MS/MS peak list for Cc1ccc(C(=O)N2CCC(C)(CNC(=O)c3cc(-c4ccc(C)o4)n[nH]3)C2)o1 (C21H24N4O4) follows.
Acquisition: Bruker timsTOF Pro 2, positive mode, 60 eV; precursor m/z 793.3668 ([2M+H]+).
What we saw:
175.0528 = 7.2; 204.0790 = 5.2; 206.1207 = 7.7; 287.1520 = 7.9 C15H19N4O2+; 315.1460 = 100.0 C16H19N4O3+; 397.1872 = 11.3 C21H25N4O4+
Collision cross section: 276.3
